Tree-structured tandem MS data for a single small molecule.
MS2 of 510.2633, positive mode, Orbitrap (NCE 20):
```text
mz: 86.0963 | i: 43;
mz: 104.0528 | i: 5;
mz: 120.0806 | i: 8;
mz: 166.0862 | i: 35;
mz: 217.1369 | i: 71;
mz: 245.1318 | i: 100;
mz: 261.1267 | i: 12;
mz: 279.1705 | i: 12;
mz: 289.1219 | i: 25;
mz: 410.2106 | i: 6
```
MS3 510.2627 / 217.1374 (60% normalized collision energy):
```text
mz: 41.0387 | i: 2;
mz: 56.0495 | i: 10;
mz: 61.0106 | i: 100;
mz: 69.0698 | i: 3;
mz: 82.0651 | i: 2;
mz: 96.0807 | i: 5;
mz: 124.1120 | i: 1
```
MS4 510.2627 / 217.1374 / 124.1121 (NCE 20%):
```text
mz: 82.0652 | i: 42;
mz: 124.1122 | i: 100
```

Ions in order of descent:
C25H40N3O6S+, minus C15H19NO5 gives C10H21N2OS+, minus C2H7NOS gives C8H14N+
adduct: [M+H]+
formula: C25H39N3O6S
class: Amino acids, peptides, and analogues
smiles: CSCCC(NC(=O)OC(C)(C)C)C(=O)NC(CC(C)C)C(=O)NC(Cc1ccccc1)C(=O)O
name: Boc-Met-Leu-Phe-OH
